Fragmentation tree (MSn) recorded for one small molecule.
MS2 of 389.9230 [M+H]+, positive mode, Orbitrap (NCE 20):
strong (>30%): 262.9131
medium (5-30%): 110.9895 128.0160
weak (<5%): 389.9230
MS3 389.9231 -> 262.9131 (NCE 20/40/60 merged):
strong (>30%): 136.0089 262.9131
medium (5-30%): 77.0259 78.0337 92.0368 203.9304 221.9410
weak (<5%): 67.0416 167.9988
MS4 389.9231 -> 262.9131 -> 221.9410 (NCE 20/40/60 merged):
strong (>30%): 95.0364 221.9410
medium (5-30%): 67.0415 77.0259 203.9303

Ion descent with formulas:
C11H9IN3OS2+ -(C5H5NOS)-> C6H4IN2S+
Q: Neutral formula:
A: C11H8IN3OS2
Q: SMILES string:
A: c1ccc(C(=O)NC(=S)Nc2ccc(I)cn2)s1
